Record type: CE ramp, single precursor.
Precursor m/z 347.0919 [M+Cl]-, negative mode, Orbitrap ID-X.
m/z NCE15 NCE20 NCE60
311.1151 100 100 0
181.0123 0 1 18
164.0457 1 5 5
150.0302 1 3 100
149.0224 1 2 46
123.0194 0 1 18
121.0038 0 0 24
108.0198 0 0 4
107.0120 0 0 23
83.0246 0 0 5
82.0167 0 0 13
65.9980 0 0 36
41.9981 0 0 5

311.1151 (C16H15N4O3-) rules the low-energy spectrum, and 150.0302 (C6H4N3O2-) rules the high-energy one.
Assign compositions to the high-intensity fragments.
311.1151 C16H15N4O3-, 150.0302 C6H4N3O2-, 121.0038 C5HN2O2-
Provide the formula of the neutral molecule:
C16H16N4O3
Can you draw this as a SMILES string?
Cc1cccc(C)c1NC(=O)Cn1cnc2onc(C)c2c1=O
Any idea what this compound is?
N-(2,6-DIMETHYLPHENYL)-2-{3-METHYL-4-OXO-4H,5H-[1,2]OXAZOLO[5,4-D]PYRIMIDIN-5-YL}ACETAMIDE
